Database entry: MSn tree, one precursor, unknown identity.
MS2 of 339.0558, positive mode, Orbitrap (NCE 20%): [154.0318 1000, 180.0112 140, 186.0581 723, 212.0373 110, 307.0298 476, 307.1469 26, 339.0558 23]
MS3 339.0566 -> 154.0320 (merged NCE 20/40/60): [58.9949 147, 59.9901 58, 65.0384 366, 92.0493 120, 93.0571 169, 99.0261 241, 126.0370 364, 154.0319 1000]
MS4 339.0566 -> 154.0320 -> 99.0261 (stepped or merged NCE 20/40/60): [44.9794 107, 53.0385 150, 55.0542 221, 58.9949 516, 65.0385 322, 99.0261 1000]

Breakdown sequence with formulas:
C15H16ClN2O3S+ -(C8H8ClNO2)-> C7H8NOS+ -(C2HNO)-> C5H7S+
Adduct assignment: [M+H]+. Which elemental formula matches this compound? C15H15ClN2O3S. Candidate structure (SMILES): COC(=O)c1c(NC(=O)Nc2cccc(Cl)c2)sc(C)c1C.
